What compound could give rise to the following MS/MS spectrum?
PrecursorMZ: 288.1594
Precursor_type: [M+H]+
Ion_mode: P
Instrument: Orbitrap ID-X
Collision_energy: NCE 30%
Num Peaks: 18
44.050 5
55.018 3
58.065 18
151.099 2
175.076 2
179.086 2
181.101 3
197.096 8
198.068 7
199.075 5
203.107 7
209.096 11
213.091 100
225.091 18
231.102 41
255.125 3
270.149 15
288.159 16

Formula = C17H21NO3
Smiles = COc1ccc2c3c1OC1CC(O)C=CC31CCN(C)C2
Name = galanthamine
